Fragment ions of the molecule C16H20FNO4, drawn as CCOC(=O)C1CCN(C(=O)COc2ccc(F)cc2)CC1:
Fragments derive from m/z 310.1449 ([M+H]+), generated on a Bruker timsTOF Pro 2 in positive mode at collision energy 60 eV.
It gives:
5–30 %: 75.0230 77.0387 80.0492 84.0809 97.0450 142.0861
> 30 %: 82.0653 95.0293
